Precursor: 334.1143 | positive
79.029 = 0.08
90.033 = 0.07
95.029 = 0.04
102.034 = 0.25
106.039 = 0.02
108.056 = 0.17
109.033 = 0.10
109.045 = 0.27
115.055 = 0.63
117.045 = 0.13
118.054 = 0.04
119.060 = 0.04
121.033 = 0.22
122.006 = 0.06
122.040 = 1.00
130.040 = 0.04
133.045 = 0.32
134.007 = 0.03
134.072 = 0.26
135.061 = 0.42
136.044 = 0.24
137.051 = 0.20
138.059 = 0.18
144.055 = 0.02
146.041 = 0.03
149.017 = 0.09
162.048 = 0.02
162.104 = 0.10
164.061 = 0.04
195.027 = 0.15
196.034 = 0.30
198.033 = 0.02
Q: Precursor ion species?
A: [M+H]+
Q: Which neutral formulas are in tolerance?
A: C14H23NO4S2 (+0.5 ppm), C15H16FN5OS (+3.2 ppm), C13H20ClN3O5 (-6.4 ppm); 65 CHNOPSFCl formulas within 10 ppm
Q: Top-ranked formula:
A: C15H16FN5OS
Q: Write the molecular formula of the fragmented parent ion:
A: C15H17FN5OS+
Q: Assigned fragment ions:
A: 196.034 C8H7FN3S+, 164.061 C8H7FN3+, 119.060 C7H7N2+, 109.045 C7H6F+, 95.029 C6H4F+, 79.029 C4H3N2+
Q: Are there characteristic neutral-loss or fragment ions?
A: 109.045 = fluorobenzyl
Q: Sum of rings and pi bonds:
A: 10
Q: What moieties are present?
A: thioether; benzene ring; aryl fluoride
Q: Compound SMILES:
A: CC(C)(C)c1nc(CSc2nnc(-c3ccccc3F)[nH]2)no1
Q: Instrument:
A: Bruker timsTOF Pro 2
Q: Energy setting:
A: 60 eV
Q: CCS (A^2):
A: 177.5
